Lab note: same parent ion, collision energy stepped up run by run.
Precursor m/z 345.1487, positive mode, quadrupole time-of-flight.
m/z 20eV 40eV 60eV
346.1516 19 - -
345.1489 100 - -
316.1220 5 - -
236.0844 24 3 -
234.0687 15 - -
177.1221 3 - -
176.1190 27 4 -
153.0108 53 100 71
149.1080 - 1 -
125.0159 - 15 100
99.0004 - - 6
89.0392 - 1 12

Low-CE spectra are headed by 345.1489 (C18H22ClN4O+); high-CE spectra are headed by 125.0159 (C7H6Cl+).
ADDUCT	[M+H]+
FORMULA	C18H21ClN4O
SMILES	c1(C)cc(C(=O)N2CCC(n3ncc4c3CNC4)CC2)ccc1Cl
